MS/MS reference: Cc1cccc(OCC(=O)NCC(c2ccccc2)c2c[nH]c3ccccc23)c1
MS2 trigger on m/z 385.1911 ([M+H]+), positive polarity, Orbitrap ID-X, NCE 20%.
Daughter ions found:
Abundant (>30%): 220.1121 [C16H14N+]; 268.1332 [C17H18NO2+]
Less abundant (5-30%): 120.0806 [C8H10N+]; 132.0806 [C9H10N+]
Low abundance (<5%): 121.0648 [C8H9O+]; 159.0916 [C10H11N2+]; 177.1023; 240.1383 [C16H18NO+]
